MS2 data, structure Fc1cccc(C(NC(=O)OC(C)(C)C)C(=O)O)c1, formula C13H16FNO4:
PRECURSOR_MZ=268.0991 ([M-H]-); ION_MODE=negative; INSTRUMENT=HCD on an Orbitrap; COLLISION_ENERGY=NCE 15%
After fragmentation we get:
**+++ (30-100%)** 150.0361 [C8H5FNO-], 224.1095 [C12H15FNO2-]
**++ (5-30%)** 41.9982 [CNO-], 120.0255 [C7H3FN-], 122.0411 [C7H5FN-], 182.0261 [C8H5FNO3-]
**+ (0-5%)** 57.9932 [CNO2-], 138.0361 [C7H5FNO-], 168.0467 [C8H7FNO2-], 194.0260 [C9H5FNO3-], 268.0996 [C13H15FNO4-]
